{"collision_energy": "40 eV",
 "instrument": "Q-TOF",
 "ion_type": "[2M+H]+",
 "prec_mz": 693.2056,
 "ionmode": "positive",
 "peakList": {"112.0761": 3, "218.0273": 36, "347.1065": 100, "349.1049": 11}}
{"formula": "C17H18N2O4S", "fragments": "218.0273 C11H8NO2S+", "smiles": "CC1(C(=O)O)CCN(C(=O)c2cccc(OCc3cscn3)c2)C1"}
